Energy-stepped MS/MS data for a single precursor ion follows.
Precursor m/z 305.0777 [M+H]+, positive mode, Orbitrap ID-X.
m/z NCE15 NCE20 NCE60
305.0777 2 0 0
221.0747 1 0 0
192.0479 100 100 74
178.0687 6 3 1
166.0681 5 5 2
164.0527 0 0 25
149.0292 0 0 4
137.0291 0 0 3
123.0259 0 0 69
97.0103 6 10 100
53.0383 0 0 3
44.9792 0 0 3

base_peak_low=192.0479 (C10H10NOS+); base_peak_high=97.0103 (C5H5S+)
FORMULA: C15H16N2OS2
SMILES: CCc1cc2c(cc(C(=O)NCc3cccs3)n2C)s1
NAME: 2-ETHYL-4-METHYL-N-[(THIOPHEN-2-YL)METHYL]-4H-THIENO[3,2-B]PYRROLE-5-CARBOXAMIDE
